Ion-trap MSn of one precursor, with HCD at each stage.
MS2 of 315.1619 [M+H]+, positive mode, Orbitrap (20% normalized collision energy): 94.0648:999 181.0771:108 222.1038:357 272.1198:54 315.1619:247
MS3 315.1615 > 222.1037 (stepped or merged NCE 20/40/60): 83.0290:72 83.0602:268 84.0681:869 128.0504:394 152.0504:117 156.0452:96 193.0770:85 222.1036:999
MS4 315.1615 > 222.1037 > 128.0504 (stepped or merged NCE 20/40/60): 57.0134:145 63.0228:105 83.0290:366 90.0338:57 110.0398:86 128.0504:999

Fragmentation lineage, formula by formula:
C17H20FN4O+ -(C6H7N)-> C11H13FN3O+
FORMULA: C17H19FN4O
SMILES: Cc1nc(C(=O)N2CCN(Cc3cccnc3)CC2)ccc1F
